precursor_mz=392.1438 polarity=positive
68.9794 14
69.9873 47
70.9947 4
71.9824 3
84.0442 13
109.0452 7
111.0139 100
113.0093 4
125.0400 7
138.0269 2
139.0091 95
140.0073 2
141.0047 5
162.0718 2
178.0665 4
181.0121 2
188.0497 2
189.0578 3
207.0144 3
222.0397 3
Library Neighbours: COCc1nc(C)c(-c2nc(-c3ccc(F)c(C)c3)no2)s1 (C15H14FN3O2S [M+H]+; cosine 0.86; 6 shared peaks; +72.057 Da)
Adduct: [M+H]+
Formula: C19H22FN3O3S
Fragments: 139.0091 C6H5NOS+; 125.0400 C7H6FO+; 111.0139 C5H5NS+; 109.0452 C7H6F+; 84.0442 C4H6NO+
Diagnostic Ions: 109.0452 = fluorobenzyl
Smiles: O(Cc1nc(C)c(C(=O)NC2CCN(C(C)C)C2=O)s1)c1ccc(F)cc1
Instrument: Bruker timsTOF Pro 2
Collision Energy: 60 eV
Ccs: 201.4
